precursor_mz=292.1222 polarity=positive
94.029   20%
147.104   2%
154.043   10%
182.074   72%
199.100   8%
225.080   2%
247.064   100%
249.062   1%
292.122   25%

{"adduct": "[M+H]+", "neutral_mass": "291.1138", "candidate_formulas": "C10H15F2N5O3 (+2.2 ppm), C15H18ClN3O (+3.7 ppm), C11H22N3O2PS (-7.3 ppm), C12H22ClN3OS (-7.9 ppm); 26 CHNOPSFCl formulas within 10 ppm", "formula": "C15H18ClN3O", "fragments": "247.064 C13H12ClN2O+, 199.100 C10H16ClN2+, 182.074 C10H13ClN+, 154.043 C8H9ClN+, 94.029 C5H4NO+", "neutral_losses": "C2H7N (dimethylamine or ethylamine) to 247.064", "groups": "amide, tertiary amine, benzene ring, aryl chloride", "smiles": "CN(C)CC(NC(=O)c1ccc[nH]1)c1ccc(Cl)cc1", "instrument": "Bruker timsTOF Pro 2", "collision_energy": "20 eV"}
